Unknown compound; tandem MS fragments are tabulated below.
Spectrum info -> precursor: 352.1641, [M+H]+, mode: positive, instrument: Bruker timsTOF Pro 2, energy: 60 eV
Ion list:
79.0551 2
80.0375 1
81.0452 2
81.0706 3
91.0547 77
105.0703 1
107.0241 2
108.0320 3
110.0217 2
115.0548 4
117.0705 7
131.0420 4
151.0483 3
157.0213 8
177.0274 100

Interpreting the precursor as [M+H]+ gives M = 352.1641 - 1.0073, i.e. 351.1568 Da.
Of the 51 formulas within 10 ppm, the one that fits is C18H20F3N3O (+2.8 ppm, RDBE 9).
Assigned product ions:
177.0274 C6H4F3N2O+, loss of C12H17N
157.0213 C6H3F2N2O+, loss of C12H18FN
131.0420 C5H5F2N2+, loss of C13H16FNO
115.0548 C9H7+, loss of C9H14F3N3O
91.0547 C7H7+, loss of C11H14F3N3O
These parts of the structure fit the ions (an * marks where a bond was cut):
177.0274 *C(=O)c1cnn(CC(F)(F)F)c1
We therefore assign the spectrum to O=C(NCC1(c2ccccc2)CCCC1)c1cnn(CC(F)(F)F)c1, a compound of formula C18H20F3N3O.
